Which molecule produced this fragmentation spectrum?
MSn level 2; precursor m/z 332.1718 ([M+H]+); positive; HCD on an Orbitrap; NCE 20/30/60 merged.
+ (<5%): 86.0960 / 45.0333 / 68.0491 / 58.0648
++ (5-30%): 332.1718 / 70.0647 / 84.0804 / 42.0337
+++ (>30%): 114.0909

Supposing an [M+H]+ ion, M works out to 332.1718 - 1.0073 = 331.1645 Da.
Mass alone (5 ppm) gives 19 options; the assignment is C16H21N5O3, error +0.3 ppm, RDBE 9.
Reading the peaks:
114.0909 C6H12NO+, loss of C10H10N4O2
84.0804 C5H10N+, loss of C11H12N4O3
70.0647 C4H8N+, loss of C12H14N4O3
42.0337 C2H4N+, loss of C14H18N4O3
Taken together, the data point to n1oc(C2CC2)cc1C(=O)Nc1cnn(CCN2CCOCC2)c1 (C16H21N5O3).
